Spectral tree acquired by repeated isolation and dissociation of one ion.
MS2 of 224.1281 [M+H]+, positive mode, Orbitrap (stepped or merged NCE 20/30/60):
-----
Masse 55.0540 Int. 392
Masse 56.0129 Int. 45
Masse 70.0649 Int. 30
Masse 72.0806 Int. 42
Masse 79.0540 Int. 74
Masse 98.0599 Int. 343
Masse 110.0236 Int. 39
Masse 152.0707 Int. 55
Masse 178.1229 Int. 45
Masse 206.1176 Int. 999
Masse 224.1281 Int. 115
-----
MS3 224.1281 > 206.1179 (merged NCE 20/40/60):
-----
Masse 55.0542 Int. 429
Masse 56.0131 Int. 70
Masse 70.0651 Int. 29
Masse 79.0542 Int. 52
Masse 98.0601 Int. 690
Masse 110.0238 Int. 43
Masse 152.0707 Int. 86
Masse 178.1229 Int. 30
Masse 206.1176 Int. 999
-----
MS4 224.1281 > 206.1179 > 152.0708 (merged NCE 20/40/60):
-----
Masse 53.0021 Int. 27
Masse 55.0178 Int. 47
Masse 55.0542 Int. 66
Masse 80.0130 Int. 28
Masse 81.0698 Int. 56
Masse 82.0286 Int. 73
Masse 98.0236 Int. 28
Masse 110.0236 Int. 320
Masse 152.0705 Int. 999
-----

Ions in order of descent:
C12H18NO3+ -(H2O)-> C12H16NO2+ -(C4H6)-> C8H10NO2+
Formula	C12H17NO3
Smiles	O=C(O)C1CC=CCC1C(=O)N1CCCC1
